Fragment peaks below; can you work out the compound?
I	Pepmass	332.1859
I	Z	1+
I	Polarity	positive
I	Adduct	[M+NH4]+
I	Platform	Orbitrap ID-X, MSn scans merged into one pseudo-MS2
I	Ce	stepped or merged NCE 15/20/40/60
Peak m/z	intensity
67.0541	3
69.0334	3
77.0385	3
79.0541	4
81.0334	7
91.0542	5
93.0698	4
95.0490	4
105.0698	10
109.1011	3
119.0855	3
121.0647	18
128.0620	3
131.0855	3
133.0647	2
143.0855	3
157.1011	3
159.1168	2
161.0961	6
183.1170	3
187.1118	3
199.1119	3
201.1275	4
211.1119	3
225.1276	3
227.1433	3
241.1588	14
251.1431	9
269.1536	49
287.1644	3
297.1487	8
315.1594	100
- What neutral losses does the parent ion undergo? H3N (ammonia from the adduct) to 315.1594
- What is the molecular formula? C19H22O4
- Name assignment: cis-Dehydrocrotonin
- Annotated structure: CC1=CC(=O)CC2C1CCC(C)C21COC(c2ccoc2)C1=O
